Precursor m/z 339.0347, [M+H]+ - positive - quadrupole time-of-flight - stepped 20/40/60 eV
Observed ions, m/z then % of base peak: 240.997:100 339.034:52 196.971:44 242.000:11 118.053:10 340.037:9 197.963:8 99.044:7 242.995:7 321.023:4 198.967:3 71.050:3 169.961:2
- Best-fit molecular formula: C14H15BrN2O3
- Which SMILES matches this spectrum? O=C(Nc1cc(Br)ccc1C1=NCCO1)C1CCOC1
